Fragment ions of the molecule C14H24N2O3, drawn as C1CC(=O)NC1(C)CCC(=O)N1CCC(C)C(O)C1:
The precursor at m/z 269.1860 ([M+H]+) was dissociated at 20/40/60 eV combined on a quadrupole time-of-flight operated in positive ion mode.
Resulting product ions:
+++, 30-100%: [154.0867 [C8H12NO2+], 116.1074 [C6H14NO+], 98.0969 [C6H12N+]]
++, 5-30%: [269.1864 [C14H25N2O3+], 252.1602 [C14H22NO3+], 251.1759 [C14H23N2O2+], 224.1648 [C13H22NO2+], 137.0599 [C8H9O2+], 111.0806 [C7H11O+], 109.0652 [C7H9O+], 81.0705 [C6H9+], 79.0552 [C6H7+]]
